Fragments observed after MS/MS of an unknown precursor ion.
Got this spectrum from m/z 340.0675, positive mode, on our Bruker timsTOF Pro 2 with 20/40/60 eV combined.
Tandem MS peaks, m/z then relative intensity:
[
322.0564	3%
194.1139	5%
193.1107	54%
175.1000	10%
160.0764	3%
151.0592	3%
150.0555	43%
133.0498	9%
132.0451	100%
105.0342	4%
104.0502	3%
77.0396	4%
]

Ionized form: [M+H]+
Provide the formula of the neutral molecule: C15H17NO4S2
Identify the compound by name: 2-(N-butylthiophene-3-sulfonamido)benzoic acid
Annotated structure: CCCCN(c1ccccc1C(=O)O)S(=O)(=O)c1ccsc1
